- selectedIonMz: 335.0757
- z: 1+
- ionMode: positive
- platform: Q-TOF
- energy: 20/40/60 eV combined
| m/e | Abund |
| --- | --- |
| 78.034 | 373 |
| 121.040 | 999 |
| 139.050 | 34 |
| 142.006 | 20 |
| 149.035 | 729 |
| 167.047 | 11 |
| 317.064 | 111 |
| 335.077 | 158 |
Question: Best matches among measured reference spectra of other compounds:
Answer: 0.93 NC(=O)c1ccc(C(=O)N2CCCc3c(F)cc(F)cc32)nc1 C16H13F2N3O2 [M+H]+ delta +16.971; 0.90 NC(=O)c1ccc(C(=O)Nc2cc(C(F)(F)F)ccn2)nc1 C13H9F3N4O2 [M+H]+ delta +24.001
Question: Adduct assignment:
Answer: [M+H]+
Question: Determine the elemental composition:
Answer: C15H9F3N4O2
Question: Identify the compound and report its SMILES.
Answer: N#Cc1ccc(NC(=O)c2ccc(C(N)=O)cn2)cc1C(F)(F)F
